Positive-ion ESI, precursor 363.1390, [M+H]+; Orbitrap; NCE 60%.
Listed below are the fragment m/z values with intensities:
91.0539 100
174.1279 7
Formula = C20H24Cl2N2
Name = NAE-IN-M22
Smiles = Clc1ccc(CCNC2CCN(Cc3ccccc3)CC2)c(Cl)c1
